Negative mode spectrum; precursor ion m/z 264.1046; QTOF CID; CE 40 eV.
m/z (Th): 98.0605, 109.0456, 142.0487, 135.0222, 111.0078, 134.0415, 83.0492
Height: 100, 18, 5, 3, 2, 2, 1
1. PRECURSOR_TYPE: [M-H]-
2. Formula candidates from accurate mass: C7H16FN7OS (-0.9 ppm), C14H16FNO3 (+1.7 ppm), C10H15N7S (+3.4 ppm), C7H13F2N7O2 (+7.5 ppm), C12H13F2N5 (-7.6 ppm); 17 CHNOPSFCl formulas within 10 ppm
3. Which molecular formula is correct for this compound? C14H16FNO3
4. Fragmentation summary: 142.0487 C6H8NO3-; 109.0456 C7H6F-; 98.0605 C5H8NO-
5. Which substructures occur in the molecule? carboxylic acid; amide; benzene ring; aryl fluoride
6. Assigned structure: CN(CCc1ccc(F)cc1)C(=O)C1CC1C(=O)O
7. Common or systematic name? 2-{[2-(4-fluorophenyl)ethyl](methyl)carbamoyl}cyclopropane-1-carboxylic acid
